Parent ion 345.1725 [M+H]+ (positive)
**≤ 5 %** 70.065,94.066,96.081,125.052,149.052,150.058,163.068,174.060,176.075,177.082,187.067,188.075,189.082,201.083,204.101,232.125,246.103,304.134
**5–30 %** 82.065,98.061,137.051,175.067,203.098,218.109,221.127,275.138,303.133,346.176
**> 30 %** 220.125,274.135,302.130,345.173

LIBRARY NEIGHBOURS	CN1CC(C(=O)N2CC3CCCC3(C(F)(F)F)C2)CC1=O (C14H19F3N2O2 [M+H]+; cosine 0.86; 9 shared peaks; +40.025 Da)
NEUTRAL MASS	344.1649
FORMULA	C18H21FN4O2
FRAGMENTS	302.130 C16H17FN3O2+; 274.135 C15H17FN3O+; 220.125 C12H15FN3+; 203.098 C12H12FN2+; 98.061 C5H8NO+
GROUPS	amide; lactam; benzene ring; piperidine; imidazole; aryl fluoride
SMILES	CN1CC(C(=O)N2CCC(c3nc4c(F)cccc4[nH]3)CC2)CC1=O
NAME	4-[4-(4-fluoro-1H-1,3-benzodiazol-2-yl)piperidine-1-carbonyl]-1-methylpyrrolidin-2-one
INSTRUMENT	Bruker timsTOF Pro 2
COLLISION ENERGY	20/40/60 eV combined
CCS	175.8
